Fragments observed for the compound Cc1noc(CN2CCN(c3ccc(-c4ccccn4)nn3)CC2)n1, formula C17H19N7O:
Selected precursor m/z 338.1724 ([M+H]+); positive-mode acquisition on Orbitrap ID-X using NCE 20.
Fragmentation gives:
Abundant, >30%:
338.1721
Less abundant, 5-30%:
254.1399 199.0977
Low abundance, <5%:
173.0821
